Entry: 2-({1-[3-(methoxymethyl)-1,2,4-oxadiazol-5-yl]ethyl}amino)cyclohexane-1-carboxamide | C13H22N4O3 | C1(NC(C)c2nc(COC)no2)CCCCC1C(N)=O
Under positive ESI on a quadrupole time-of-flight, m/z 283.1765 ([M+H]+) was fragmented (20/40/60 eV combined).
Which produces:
67.0542 (2, C5H7+), 70.0287 (9, C3H4NO+), 77.0387 (4, C6H5+), 79.0542 (8, C6H7+), 81.0697 (23, C6H9+), 83.0856 (2, C6H11+), 93.0702 (7, C7H9+), 109.0643 (4, C7H9O+), 109.1017 (8, C8H13+), 111.0802 (8, C7H11O+), 124.1126 (27, C8H14N+), 152.1074 (47, C9H14NO+), 169.1339 (100, C9H17N2O+), 283.1750 (3, C13H23N4O3+)
